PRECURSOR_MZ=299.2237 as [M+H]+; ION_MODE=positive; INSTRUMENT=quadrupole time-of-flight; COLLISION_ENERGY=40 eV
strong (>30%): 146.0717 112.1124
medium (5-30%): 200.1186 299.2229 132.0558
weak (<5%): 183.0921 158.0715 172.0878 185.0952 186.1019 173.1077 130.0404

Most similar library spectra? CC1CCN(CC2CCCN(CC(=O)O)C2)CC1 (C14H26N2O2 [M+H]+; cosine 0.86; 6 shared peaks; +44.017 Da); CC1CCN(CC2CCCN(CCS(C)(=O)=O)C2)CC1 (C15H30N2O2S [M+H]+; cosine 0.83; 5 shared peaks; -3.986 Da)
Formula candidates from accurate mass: C18H26N4 (+2.3 ppm), C8H24F2N10 (+3.6 ppm), C17H30O4 (+6.8 ppm); 7 CHNOPSFCl formulas within 10 ppm
Top-ranked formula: C18H26N4
What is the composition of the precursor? C18H27N4+
Major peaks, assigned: 200.1186 C12H14N3+, 146.0717 C8H8N3+, 112.1124 C7H14N+
Deduced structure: CC1CCCCN1CC1CCCN(c2cnccc2C#N)C1
